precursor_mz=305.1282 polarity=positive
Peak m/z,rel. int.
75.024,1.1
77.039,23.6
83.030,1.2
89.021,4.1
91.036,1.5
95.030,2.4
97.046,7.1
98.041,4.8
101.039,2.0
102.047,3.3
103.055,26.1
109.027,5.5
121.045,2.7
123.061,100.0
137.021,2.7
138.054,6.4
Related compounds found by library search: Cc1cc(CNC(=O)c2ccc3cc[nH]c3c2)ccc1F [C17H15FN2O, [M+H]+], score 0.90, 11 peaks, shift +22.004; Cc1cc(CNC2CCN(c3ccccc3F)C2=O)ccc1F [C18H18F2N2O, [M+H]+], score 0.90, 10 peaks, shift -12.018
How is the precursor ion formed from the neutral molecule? [M+H]+
Which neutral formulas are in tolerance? C11H20N4O4S (+1.3 ppm), C8H21FN4O5S (-2.5 ppm), C14H16F4N2O (+3.4 ppm), C17H21O3P (-6.3 ppm), C7H22ClN6O3P (+9.8 ppm); 44 CHNOPSFCl formulas within 10 ppm
Formula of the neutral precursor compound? C14H16F4N2O
Assign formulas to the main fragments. 138.054 C5H7F3N+, 109.027 C4H4F3+, 89.021 C4H3F2+
Molecular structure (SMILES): Cc1cc(CNC(=O)C2CNCC2C(F)(F)F)ccc1F
Instrument: Bruker timsTOF Pro 2
Which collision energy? 60 eV
CCS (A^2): 172.0
